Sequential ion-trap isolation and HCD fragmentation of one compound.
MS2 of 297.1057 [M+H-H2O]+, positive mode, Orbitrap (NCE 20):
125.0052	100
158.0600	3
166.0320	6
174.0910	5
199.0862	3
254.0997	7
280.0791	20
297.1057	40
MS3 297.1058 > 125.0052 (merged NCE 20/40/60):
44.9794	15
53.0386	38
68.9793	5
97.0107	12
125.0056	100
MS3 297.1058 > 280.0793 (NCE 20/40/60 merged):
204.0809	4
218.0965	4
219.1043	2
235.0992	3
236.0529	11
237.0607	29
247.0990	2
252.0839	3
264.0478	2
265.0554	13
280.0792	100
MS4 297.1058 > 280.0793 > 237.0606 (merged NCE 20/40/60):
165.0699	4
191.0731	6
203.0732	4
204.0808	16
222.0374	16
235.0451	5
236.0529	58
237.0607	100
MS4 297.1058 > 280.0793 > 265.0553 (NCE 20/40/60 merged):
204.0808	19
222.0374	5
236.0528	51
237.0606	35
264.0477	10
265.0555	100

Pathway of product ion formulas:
C17H17N2OS+ -(C11H12N2)-> C6H5OS+
C17H17N2OS+ -(H3N)-> C17H14NOS+ -(C2H3O)-> C15H11NS+
C17H17N2OS+ -(H3N)-> C17H14NOS+ -(CH3)-> C16H11NOS+
Anyone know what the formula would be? C17H18N2O2S
Structure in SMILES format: c12ccccc1c(C(O)CNC(=O)c1cc(C)cs1)cn2C
